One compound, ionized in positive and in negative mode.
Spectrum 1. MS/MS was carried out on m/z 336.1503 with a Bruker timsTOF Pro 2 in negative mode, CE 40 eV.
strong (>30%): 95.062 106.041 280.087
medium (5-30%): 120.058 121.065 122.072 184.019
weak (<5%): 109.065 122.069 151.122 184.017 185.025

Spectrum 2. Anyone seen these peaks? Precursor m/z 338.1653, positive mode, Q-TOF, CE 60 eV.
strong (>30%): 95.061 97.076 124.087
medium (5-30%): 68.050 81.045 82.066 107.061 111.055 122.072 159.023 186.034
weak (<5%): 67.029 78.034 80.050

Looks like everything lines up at 337.1576 from 336.1503 as [M-H]-; 337.1580 from 338.1653 as [M+H]+ neutral.
Determine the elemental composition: C15H23N5O2S. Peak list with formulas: from the [M+H]+ precursor, 159.023 C5H7N2O2S+, 124.087 C6H10N3+, 107.061 C6H7N2+, 97.076 C5H9N2+, 95.061 C5H7N2+. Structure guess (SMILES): Cc1cc(C)nc(NS(=O)(=O)c2c(C)nn(C(C)(C)C)c2C)n1.
